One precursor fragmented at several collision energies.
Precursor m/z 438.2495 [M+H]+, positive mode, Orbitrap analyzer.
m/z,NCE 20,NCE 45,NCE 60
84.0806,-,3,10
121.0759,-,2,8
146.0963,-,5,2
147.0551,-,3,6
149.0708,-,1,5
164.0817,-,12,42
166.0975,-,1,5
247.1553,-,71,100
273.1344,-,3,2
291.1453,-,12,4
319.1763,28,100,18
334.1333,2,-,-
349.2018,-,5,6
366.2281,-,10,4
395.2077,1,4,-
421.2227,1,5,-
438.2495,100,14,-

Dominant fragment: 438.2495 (C24H32N5O3+) at low energy, 247.1553 (C13H19N4O+) at high energy.
1. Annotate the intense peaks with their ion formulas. 366.2281 C21H28N5O+, 319.1763 C16H23N4O3+, 291.1453 C14H19N4O3+, 247.1553 C13H19N4O+, 164.0817 C8H10N3O+
2. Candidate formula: C24H31N5O3
3. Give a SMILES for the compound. CCOC(=O)N1CCC(NC(=O)c2ccnc(N3CCNC(c4ccccc4)C3)c2)CC1
4. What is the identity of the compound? ETHYL 4-[2-(3-PHENYLPIPERAZIN-1-YL)PYRIDINE-4-AMIDO]PIPERIDINE-1-CARBOXYLATE
